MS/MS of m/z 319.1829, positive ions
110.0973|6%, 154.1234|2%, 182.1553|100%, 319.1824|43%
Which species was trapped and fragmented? [M+H]+. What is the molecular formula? C18H23FN2O2. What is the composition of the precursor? C18H24FN2O2+. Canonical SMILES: C1(CC2CCCN(Cc3nc4ccc(F)cc4o3)C2)CCOC1. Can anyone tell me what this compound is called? 6-fluoro-2-({3-[(oxolan-3-yl)methyl]piperidin-1-yl}methyl)-1,3-benzoxazole. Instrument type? Bruker timsTOF Pro 2. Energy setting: stepped 20/40/60 eV. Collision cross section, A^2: 178.3.
